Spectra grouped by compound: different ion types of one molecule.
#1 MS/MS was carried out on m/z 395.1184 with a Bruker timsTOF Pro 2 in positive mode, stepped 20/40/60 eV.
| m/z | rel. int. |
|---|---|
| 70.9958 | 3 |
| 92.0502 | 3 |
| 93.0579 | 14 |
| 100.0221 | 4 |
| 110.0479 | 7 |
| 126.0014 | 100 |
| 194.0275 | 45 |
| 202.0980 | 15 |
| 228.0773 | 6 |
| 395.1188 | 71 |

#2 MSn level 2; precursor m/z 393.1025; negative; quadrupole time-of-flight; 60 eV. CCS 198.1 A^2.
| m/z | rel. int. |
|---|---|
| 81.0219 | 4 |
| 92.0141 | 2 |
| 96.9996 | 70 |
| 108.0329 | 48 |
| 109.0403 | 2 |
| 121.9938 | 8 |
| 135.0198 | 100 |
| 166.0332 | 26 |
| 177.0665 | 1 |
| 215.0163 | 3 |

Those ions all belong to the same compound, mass 394.1111 from 395.1184 as [M+H]+; 394.1098 from 393.1025 as [M-H]-.
Elemental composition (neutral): C20H18N4O3S. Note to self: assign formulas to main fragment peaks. from the [M-H]- precursor, 166.0332 C8H8NOS-, 135.0198 C6H3N2O2-, 108.0329 C5H4N2O-, 96.9996 C4H3NS-. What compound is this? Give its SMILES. O=C(Nc1ncccc1OCc1ccncc1)c1ccc(NC(=O)C2CC2)s1.
